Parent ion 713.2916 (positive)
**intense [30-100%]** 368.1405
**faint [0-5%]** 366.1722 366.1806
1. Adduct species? [2M+Na]+
2. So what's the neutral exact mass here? 345.1511
3. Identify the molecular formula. C18H23N3O2S
4. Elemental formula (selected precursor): C36H46N6NaO4S2+
5. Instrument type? Bruker timsTOF Pro 2
6. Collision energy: 20 eV
7. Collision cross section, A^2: 260.5
